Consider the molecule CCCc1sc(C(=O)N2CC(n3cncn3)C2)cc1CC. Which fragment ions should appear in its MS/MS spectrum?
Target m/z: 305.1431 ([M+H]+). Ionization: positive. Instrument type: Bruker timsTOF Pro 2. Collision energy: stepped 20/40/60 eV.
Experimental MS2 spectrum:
[181.069 ... 100, 124.035 ... 18, 152.030 ... 10, 91.055 ... 10, 123.027 ... 6, 183.066 ... 6, 97.011 ... 2]
Collision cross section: 178.5
